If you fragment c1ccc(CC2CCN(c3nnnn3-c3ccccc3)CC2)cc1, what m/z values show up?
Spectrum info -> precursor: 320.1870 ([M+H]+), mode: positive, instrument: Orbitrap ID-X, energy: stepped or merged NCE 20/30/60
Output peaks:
strong (>30%): 91.0540 146.0711 277.1703 292.1810 320.1868
medium (5-30%): 131.0602 145.0759 201.1385
